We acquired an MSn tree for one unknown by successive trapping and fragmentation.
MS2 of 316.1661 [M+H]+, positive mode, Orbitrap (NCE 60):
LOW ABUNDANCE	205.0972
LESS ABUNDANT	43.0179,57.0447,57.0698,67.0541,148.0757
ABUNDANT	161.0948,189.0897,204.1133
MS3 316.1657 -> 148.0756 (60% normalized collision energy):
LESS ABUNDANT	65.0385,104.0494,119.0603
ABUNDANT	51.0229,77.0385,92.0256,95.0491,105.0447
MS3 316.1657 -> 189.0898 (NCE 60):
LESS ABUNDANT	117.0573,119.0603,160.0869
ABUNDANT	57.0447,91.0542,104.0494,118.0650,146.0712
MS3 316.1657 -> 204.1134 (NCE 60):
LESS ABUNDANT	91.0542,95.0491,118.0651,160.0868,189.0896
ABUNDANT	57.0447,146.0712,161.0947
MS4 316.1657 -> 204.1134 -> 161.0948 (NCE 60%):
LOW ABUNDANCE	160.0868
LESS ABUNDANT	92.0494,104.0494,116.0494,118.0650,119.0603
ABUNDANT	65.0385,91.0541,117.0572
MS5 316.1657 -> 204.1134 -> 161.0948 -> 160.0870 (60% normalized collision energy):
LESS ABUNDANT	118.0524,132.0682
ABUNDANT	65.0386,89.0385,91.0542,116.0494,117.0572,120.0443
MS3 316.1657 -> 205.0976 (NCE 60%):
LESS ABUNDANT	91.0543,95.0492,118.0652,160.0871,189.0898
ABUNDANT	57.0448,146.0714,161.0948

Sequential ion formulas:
C17H22N3O3+ -(C7H11O2)-> C10H11N3O+
C17H22N3O3+ -(C6H8O2)-> C11H14N3O+ -(C2H3O)-> C9H11N3+ -(H)-> C9H10N3+
Q: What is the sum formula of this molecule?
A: C17H21N3O3
Q: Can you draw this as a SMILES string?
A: COc1cccc(-c2cc(NC(=O)C3CCOCC3)n(C)n2)c1
